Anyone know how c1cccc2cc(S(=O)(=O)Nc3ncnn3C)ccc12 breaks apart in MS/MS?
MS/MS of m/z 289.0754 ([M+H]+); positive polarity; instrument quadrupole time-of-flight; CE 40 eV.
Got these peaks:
97.0511(24) "C3H5N4+" / 98.0589(13) / 127.0547(100) "C10H7+" / 155.0607(3) / 161.0130(3) "C3H5N4O2S+" / 175.0220(4) "C10H7OS+" / 196.0874(2) / 223.0981(3)
CCS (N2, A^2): 164.3
